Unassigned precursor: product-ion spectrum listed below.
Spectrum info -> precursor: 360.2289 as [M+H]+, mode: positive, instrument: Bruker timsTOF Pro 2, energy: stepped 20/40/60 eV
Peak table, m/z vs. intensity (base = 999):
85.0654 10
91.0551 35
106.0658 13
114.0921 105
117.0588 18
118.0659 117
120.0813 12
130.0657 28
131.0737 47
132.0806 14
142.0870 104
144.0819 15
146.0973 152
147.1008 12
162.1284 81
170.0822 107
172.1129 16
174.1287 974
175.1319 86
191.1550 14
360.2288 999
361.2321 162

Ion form [M+H]+; neutral M computed as 360.2289 - 1.0073 = 359.2216.
28 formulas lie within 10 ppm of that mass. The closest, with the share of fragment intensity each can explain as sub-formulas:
C20H29N3O3 +2.0 ppm, 91%
C14H30N7O2P +4.9 ppm, 83%
C13H26FN9O2 +6.3 ppm, 84%
Highest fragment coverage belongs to C20H29N3O3, which deviates by +2.0 ppm and has RDBE 8.
Top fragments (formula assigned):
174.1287 C12H16N+, loss of C8H14N2O3
170.0822 C8H12NO3+, loss of C12H18N2
162.1284 C11H16N+, loss of C9H14N2O3
146.0973 C10H12N+, loss of C10H18N2O3
142.0870 C7H12NO2+, loss of C13H18N2O
118.0659 C8H8N+, loss of C12H22N2O3
114.0921 C6H12NO+, loss of C14H18N2O2
Annotation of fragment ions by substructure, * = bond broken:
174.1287 *Cc1ccccc1N1CCCCC1
170.0822 *C(=O)CN1CCCCC(O)C1=O
162.1284 *c1ccccc1N1CCCCC1
142.0870 *CN1CCCCC(O)C1=O
Structure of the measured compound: 2-(3-hydroxy-2-oxoazepan-1-yl)-N-{[2-(piperidin-1-yl)phenyl]methyl}acetamide, C20H29N3O3, O=C(CN1CCCCC(O)C1=O)NCc1ccccc1N1CCCCC1.
